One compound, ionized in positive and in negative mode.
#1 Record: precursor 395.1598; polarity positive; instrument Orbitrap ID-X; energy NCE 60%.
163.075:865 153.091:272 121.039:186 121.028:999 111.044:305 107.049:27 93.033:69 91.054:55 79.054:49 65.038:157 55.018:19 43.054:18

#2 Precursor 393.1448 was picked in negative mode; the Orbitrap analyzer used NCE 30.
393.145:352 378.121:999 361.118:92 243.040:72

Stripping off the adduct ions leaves 394.1525 from 395.1598 as [M+H]+, 394.1521 from 393.1448 as [M-H]-.
Formula: C22H22N2O5
Fragments: from the [M-H]- precursor, 378.121 C21H18N2O5-; 361.118 C21H17N2O4-; 243.040 C12H7N2O4-
Smiles: c1cc(OC)c(NC(=O)c2cccc(OCCC)c2)cc1NC(=O)c1ccco1
